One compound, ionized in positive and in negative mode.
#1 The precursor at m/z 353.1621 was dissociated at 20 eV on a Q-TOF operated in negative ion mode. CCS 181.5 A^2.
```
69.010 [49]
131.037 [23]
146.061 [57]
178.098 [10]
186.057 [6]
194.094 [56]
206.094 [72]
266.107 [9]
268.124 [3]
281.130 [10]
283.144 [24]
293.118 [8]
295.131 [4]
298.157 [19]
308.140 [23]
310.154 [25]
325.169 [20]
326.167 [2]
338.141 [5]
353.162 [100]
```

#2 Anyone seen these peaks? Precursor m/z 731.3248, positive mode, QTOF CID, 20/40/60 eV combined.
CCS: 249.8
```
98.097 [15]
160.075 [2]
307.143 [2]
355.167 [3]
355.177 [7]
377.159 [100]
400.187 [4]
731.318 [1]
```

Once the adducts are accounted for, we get 354.1694 from 353.1621 as [M-H]-, 354.1678 from 731.3248 as [2M+Na]+.
Q: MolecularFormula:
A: C19H22N4O3
Q: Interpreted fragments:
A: from the [M-H]- precursor, 283.144 C17H19N2O2-, 206.094 C10H12N3O2-, 194.094 C9H12N3O2-, 146.061 C9H8NO-, 69.010 C2HN2O-
Q: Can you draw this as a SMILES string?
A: COc1ccc2[nH]cc(CC(=O)N3CCCCCC3c3ncon3)c2c1
